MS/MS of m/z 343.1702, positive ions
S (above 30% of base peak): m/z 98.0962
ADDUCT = [M+H]+
NEUTRAL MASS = 342.1627
FORMULA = C17H22N6S
FRAGMENTS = 98.0962 C6H12N+
SMILES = C1CCCCN1Cc1nnc2sc(-c3cccc(N(C)C)c3)nn12
INSTRUMENT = Orbitrap ID-X
COLLISION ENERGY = 30% (normalized)
